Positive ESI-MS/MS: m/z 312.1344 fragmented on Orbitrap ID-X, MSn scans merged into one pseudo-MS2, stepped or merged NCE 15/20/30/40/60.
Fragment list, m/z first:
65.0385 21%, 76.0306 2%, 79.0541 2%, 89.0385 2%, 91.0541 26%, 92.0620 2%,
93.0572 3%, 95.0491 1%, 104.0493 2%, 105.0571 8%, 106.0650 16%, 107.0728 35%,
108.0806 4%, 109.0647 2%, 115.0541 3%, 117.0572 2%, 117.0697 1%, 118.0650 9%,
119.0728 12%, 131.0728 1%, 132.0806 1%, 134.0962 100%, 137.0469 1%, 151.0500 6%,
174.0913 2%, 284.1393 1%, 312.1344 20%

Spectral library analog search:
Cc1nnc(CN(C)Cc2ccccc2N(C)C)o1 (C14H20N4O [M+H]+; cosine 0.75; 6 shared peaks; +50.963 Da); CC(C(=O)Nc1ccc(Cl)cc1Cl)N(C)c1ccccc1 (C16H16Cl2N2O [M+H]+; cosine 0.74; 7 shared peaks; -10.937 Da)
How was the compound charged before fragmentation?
[M+H]+
Provide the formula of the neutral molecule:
C17H17N3O3
Annotate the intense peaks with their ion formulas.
151.0500 C7H7N2O2+; 134.0962 C9H12N+; 119.0728 C8H9N+; 118.0650 C8H8N+; 107.0728 C7H9N+; 106.0650 C7H8N+; 105.0571 C7H7N+; 91.0541 C7H7+
Annotation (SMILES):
Cc1cccc(NC2CCN(c3cccc([N+](=O)[O-])c3)C2=O)c1
